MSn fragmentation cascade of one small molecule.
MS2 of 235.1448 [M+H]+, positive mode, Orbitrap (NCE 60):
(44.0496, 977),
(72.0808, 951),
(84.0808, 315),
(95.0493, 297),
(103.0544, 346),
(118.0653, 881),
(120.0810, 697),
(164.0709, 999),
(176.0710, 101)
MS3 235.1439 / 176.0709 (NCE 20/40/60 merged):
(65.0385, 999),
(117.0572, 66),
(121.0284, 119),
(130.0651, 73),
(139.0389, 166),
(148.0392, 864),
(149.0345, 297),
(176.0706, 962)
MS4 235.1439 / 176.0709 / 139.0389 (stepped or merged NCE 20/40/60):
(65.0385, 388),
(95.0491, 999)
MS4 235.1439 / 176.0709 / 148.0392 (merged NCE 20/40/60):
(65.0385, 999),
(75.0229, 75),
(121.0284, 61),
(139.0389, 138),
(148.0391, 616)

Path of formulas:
C13H19N2O2+, minus C3H9N gives C10H10NO2+, minus C2H4 gives C8H6NO2+
{"formula": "C13H18N2O2", "smiles": "CCN1CCN(c2ccc(C(=O)O)cc2)CC1", "name": "4-(4-ETHYLPIPERAZIN-1-YL)BENZOIC ACID"}
